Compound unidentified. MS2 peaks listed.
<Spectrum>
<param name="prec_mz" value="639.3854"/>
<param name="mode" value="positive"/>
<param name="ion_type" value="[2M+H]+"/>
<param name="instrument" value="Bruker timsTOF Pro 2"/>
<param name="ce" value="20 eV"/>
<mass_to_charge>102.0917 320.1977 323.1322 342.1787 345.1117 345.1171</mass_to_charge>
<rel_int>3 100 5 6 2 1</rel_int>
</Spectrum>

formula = C17H25N3O3
smiles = CC(C)NC(=O)c1cccc(CNC(=O)N2CCOC(C)C2)c1
name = 2-methyl-N-({3-[(propan-2-yl)carbamoyl]phenyl}methyl)morpholine-4-carboxamide
